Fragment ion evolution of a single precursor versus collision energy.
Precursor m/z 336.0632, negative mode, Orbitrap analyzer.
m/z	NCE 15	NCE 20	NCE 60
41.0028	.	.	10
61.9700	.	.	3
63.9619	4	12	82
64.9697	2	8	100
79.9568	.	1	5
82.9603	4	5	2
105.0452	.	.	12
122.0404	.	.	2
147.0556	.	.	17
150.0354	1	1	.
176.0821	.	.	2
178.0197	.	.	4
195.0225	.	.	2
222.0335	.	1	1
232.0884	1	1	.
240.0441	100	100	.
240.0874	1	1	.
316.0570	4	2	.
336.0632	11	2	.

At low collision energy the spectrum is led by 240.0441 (C9H10N3O3S-); at high energy, 64.9697 (HO2S-) takes over.
What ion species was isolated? [M-H]-. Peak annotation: 240.0441 C9H10N3O3S-, 105.0452 C6H5N2-, 64.9697 HO2S-, 63.9619 O2S-. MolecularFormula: C12H14F3N3O3S. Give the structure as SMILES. FC(F)(F)CCS(=O)(=O)NCc1ccc(-c2ccnn2C)o1.
